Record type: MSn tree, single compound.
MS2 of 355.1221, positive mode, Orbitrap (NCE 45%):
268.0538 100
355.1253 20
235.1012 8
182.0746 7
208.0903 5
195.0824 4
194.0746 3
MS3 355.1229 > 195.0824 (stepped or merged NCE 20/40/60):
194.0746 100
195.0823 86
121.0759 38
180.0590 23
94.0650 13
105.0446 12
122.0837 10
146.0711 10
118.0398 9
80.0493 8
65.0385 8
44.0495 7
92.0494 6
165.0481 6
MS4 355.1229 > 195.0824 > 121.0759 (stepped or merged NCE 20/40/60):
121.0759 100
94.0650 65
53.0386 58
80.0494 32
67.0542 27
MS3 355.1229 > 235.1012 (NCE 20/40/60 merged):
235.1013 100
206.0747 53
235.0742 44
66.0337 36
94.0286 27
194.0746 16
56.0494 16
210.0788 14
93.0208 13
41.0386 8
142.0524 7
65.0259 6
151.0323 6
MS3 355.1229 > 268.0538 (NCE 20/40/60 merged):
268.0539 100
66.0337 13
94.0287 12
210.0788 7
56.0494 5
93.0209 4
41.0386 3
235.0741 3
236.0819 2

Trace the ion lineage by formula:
C18H19N4O2S+ -(C4H9NO)-> C14H10N3OS+
1. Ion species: [M+H]+
2. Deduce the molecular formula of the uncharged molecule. C18H18N4O2S
3. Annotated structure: Cc1cc(-c2nc3ncccc3o2)ccc1NC(=S)NC(=O)C(C)C
